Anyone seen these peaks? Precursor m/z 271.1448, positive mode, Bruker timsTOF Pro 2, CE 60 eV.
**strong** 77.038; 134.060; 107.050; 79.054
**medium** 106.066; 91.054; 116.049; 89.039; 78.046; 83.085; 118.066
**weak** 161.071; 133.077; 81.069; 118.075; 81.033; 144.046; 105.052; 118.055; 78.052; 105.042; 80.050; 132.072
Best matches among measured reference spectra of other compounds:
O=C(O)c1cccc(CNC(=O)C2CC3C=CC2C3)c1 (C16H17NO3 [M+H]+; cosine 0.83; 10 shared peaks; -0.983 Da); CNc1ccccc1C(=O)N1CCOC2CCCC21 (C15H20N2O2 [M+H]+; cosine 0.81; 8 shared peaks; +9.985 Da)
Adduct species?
[M+H-CH3OH]+
Predicted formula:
C17H22N2O3
Write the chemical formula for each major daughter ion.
134.060 C8H8NO+; 107.050 C7H7O+; 77.038 C6H5+
Elucidated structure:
n1c(COc2ccc(C)cc2OC)noc1C1CCCCC1
